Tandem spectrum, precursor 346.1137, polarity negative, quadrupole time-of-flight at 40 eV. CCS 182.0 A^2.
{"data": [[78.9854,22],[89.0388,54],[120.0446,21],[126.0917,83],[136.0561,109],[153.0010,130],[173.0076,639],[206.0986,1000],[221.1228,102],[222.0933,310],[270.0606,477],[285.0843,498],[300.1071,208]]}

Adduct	[M+HCOO]-
Formula	C14H20FNO3S
Smiles	C(=O)(CCCC)NC(C)c1ccc(S(C)(=O)=O)c(F)c1
